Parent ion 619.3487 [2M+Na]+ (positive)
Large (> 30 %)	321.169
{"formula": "C17H22N4O", "rdbe": "9", "instrument": "Bruker timsTOF Pro 2", "collision_energy": "20/40/60 eV combined", "ccs": "258.1"}
